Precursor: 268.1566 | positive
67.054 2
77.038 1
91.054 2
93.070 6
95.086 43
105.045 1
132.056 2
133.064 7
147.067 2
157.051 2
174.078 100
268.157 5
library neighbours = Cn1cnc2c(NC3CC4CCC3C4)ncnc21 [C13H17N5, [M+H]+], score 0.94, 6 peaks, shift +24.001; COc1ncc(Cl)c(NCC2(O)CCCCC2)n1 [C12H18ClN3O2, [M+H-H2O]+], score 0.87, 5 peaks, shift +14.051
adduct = [M+H]+
candidate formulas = C14H22ClN3 (-3.4 ppm), C15H17N5 (+3.5 ppm), C10H23FN3O2P (-7.0 ppm), C12H23F2NOS (+9.3 ppm); 13 CHNOPSFCl formulas within 10 ppm
formula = C15H17N5
fragments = 174.078 C8H8N5+, 95.086 C7H11+, 93.070 C7H9+
smiles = c1cnc(-c2ccnc(NC3CC4CCC3C4)n2)cn1
instrument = Bruker timsTOF Pro 2
collision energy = 40 eV
